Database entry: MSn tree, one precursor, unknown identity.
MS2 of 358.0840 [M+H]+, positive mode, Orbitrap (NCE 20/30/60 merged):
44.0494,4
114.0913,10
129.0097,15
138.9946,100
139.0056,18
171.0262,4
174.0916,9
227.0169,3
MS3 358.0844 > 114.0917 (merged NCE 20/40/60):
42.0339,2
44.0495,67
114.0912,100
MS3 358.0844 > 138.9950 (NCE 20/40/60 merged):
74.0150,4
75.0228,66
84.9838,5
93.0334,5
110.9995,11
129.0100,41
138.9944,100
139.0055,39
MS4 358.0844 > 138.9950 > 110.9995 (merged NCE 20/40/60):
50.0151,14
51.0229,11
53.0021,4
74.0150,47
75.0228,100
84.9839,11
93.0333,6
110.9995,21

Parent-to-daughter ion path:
C19H17ClNO4+ -(C12H13NO3)-> C7H4ClO+ -(CO)-> C6H4Cl+
1. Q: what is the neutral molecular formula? C19H16ClNO4
2. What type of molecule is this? Organoheterocyclic compounds > Indoles and derivatives > Benzoylindoles
3. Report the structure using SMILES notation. C(C(=O)O)c1c(C)n(C(=O)c2ccc(Cl)cc2)c2ccc(OC)cc12
4. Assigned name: indomethacin
